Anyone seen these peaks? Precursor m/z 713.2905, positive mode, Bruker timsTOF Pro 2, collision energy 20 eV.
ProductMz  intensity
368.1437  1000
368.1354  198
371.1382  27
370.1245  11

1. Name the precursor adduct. [2M+Na]+
2. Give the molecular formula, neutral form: C18H23N3O2S
3. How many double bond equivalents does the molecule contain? 9
